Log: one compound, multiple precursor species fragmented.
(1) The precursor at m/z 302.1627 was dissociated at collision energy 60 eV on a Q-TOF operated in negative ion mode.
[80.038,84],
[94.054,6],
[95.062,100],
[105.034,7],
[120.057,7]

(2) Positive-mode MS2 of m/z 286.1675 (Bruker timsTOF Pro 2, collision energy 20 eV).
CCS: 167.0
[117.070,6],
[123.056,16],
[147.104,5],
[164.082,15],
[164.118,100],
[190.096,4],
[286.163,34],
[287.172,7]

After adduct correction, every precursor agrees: 303.1700 from 302.1627 as [M-H]-, 303.1708 from 286.1675 as [M+H-H2O]+.
FORMULA	C15H21N5O2
FRAGMENTS	from the [M-H]- precursor, 120.057 C6H6N3-; 95.062 C5H7N2-; 94.054 C5H6N2-; 80.038 C4H4N2-
SMILES	n1(C)ncc(C2OCCC2NC(=O)c2c[nH]c(CC)n2)c1C
